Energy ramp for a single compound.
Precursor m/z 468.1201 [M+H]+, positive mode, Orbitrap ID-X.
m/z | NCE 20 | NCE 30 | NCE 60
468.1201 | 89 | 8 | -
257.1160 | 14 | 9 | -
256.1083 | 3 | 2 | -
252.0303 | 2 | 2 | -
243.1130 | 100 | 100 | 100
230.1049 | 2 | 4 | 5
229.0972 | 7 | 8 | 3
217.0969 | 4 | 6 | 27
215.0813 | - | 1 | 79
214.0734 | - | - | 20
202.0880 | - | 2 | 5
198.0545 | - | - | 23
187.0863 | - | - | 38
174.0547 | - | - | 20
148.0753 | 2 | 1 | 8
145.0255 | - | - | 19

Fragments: 243.1130 C14H15N2O2+; 217.0969 C12H13N2O2+; 215.0813 C12H11N2O2+; 214.0734 C12H10N2O2+; 187.0863 C11H11N2O+; 145.0255 C7H4F3+
Formula: C21H20F3N3O4S
Smiles: CCOc1ccc(-c2ccc(=O)n(CCNS(=O)(=O)c3ccccc3C(F)(F)F)n2)cc1
